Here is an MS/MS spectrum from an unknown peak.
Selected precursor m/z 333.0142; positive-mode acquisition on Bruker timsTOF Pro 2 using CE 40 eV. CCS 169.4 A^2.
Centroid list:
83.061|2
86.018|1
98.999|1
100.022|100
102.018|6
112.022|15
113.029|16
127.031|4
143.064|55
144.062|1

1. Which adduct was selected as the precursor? [M+H]+
2. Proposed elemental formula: C12H13ClN2O3S2
3. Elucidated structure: Cc1ncsc1CN(C)S(=O)(=O)c1cccc(Cl)c1O
